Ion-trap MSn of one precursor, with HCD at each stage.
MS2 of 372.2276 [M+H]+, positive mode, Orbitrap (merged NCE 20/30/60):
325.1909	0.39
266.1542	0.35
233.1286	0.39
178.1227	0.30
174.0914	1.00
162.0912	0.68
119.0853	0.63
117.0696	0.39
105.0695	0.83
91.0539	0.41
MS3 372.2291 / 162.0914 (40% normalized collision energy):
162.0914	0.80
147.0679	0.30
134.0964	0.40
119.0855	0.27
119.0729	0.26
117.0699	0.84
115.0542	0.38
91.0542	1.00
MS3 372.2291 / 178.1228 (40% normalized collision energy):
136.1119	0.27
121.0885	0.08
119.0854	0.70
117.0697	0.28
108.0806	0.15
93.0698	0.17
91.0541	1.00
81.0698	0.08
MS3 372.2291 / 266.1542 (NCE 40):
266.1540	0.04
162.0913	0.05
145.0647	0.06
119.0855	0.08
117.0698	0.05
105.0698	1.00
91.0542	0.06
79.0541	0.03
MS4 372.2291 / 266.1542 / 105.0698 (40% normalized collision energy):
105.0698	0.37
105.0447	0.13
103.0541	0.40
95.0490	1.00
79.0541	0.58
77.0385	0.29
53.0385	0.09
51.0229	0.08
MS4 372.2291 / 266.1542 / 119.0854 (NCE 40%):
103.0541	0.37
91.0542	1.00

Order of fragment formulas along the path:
C21H30N3O3+, minus C11H18N2O2 gives C10H12NO+
C21H30N3O3+, minus C10H14N2O2 gives C11H16NO+
C21H30N3O3+, minus C3H10N2O2 gives C18H20NO+, minus C10H11NO gives C8H9+
FORMULA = C21H29N3O3
SMILES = CC(=O)NCC12CC(C(=O)NCCc3ccccc3)(C1)C1(CCNCC1)O2
